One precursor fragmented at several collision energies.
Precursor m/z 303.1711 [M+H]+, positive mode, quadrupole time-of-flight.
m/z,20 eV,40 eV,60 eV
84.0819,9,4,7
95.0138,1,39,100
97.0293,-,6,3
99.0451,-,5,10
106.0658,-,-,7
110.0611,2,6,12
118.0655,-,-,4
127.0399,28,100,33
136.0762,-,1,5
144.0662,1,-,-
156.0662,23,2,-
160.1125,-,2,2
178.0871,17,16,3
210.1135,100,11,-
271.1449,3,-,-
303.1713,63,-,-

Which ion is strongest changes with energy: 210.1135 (C11H16NO3+) at the low end, 95.0138 (C5H3O2+) at the high end.
Based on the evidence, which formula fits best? C17H22N2O3. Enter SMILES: COC(=O)C1(C(=O)N2CCCC(Nc3ccccc3)C2)CC1. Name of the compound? methyl 1-[3-(phenylamino)piperidine-1-carbonyl]cyclopropane-1-carboxylate.
